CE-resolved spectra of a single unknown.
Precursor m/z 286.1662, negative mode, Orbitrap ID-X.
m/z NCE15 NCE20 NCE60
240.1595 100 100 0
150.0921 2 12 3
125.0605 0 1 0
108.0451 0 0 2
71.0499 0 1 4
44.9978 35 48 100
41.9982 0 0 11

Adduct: [M+HCOO]-
Fragments: 240.1595 C13H22NO3-, 150.0921 C9H12NO-, 41.9982 CNO-
Formula: C13H23NO3
Smiles: CC=CC=C(C)C(=O)NC(CO)C(C)(O)CC
